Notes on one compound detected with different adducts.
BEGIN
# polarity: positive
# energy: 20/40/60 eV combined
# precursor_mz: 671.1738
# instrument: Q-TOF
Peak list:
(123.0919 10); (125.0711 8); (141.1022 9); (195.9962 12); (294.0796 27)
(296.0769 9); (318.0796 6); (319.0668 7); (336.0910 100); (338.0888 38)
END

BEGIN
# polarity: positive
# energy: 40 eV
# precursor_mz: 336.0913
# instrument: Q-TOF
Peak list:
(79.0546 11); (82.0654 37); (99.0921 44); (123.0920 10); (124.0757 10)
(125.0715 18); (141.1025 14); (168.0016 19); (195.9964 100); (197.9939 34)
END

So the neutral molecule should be 335.0833 from 671.1738 as [2M+H]+; 335.0840 from 336.0913 as [M+H]+.
Formula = C16H15ClFN3O2
Fragments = from the [2M+H]+ precursor, 336.0910 C16H16ClFN3O2+, 141.1022 C7H13N2O+, 125.0711 C6H9N2O+, 123.0919 C7H11N2+
Smiles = c1c(F)ccc2[nH]c(C(=O)N3C4CCC3CC(=O)NC4)c(Cl)c12
